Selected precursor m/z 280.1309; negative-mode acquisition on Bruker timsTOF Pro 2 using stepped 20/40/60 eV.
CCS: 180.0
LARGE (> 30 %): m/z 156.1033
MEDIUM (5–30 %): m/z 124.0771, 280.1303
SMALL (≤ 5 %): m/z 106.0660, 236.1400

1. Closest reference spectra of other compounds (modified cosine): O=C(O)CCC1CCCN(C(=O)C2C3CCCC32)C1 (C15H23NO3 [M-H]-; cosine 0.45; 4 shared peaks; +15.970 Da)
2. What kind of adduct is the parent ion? [M-H]-
3. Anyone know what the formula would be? C13H19N3O4
4. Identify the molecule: 2-[3-(1-methoxycyclohexaneamido)-1H-pyrazol-1-yl]acetic acid
5. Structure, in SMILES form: C1(OC)(C(=O)Nc2ccn(CC(=O)O)n2)CCCCC1
